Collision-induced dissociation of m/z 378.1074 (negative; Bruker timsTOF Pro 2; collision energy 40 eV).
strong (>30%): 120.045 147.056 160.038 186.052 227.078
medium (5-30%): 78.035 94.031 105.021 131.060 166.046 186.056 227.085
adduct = [M-H]-
formula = C18H16F3N3O3
smiles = O=C(O)c1ccc(C(=O)N2CCN(c3ccc(C(F)(F)F)cc3)CC2)cn1
